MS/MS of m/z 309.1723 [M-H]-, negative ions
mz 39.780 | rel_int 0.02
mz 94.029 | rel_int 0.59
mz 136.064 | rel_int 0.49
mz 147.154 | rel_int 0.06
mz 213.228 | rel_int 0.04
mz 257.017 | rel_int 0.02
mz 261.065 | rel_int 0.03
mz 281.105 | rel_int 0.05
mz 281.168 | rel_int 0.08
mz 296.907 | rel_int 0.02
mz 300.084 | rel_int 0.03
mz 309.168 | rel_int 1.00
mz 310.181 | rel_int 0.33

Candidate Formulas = C18H22N4O (+0.7 ppm), C15H23FN4O2 (-3.0 ppm), C8H23FN10S (-5.2 ppm); 23 CHNOPSFCl formulas within 10 ppm
Formula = C18H22N4O
Precursor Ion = C18H21N4O-
Groups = amide, benzene ring
Name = 2-(4-cyclopropyl-1H-1,2,3-triazol-1-yl)-N-{[1-(2-methylphenyl)cyclopropyl]methyl}acetamide
Smiles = Cc1ccccc1C1(CNC(=O)Cn2cc(C3CC3)nn2)CC1
Instrument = Bruker timsTOF Pro 2
Collision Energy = stepped 20/40/60 eV
Ccs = 199.3
